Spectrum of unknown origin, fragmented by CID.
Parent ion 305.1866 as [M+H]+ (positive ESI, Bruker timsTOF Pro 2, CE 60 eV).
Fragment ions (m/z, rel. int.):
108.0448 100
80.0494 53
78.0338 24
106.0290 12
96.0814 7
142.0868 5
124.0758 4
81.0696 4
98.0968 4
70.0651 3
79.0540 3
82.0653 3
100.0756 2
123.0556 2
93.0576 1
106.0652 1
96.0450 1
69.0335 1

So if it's [M+H]+, the molecule itself is 305.1866 - 1.0073 = 304.1793 Da.
15 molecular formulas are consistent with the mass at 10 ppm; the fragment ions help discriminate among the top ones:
C10H24N8OS -0.2 ppm, 95%
C17H24N2O3 +2.1 ppm, 100%
C11H25N6O2P +5.5 ppm, 95%
C10H21FN8O2 +7.1 ppm, 95%
Fragment-based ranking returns C17H24N2O3; error = +2.1 ppm, RDBE = 7.
Product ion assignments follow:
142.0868 C7H12NO2+, loss of C10H13NO
124.0758 C7H10NO+, loss of C10H15NO2
108.0448 C6H6NO+, loss of C11H19NO2
106.0290 C6H4NO+, loss of C11H21NO2
98.0968 C6H12N+, loss of C11H13NO3
96.0814 C6H10N+, loss of C11H15NO3
81.0696 C6H9+, loss of C11H16N2O3
80.0494 C5H6N+, loss of C12H19NO3
78.0338 C5H4N+, loss of C12H21NO3
Matched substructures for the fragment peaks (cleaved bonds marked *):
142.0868 *OC(=O)C1CCCN(*)C1C
108.0448 *C(=O)c1cccnc1
106.0290 *C(=O)c1cccnc1
98.0968 *C1CCCN(*)C1C
These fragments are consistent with rac-tert-butyl (2R,3R)-2-methyl-1-(pyridine-3-carbonyl)piperidine-3-carboxylate, C17H24N2O3 (C(=O)(OC(C)(C)C)C1CCCN(C(=O)c2cccnc2)C1C).
